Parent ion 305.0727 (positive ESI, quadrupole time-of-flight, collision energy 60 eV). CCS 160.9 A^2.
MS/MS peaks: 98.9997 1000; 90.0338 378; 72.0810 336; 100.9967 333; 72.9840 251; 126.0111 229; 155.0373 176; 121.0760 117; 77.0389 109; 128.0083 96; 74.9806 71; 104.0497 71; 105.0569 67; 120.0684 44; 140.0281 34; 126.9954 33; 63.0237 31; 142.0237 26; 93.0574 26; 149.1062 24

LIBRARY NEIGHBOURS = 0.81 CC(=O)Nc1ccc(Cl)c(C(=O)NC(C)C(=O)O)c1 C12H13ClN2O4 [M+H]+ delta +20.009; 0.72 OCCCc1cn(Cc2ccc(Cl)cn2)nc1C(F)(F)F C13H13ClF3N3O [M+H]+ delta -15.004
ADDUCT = [M+H]+
NEUTRAL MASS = 304.0648
CANDIDATE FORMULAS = C7H14F2N4O5S (+0.4 ppm), C12H17ClN2O3S (+1.9 ppm), C10H8N8O4 (-4.7 ppm), C9H15ClF2N2O5 (+5.5 ppm); 67 CHNOPSFCl formulas within 10 ppm
FORMULA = C12H17ClN2O3S
RDBE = 5
GROUPS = amide; sulfonamide; benzene ring; aryl chloride
NAME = N-[4-chloro-3-(diethylsulfamoyl)phenyl]acetamide
SMILES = CCN(CC)S(=O)(=O)c1cc(NC(C)=O)ccc1Cl
